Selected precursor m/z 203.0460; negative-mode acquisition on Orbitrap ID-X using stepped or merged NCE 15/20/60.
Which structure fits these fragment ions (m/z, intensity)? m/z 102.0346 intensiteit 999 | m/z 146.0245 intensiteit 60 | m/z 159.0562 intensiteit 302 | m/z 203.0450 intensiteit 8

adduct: [M-H]-
formula: C10H8N2O3
groups: carboxylic acid, benzene ring
smiles: Cn1nc(C(=O)O)c2ccccc2c1=O
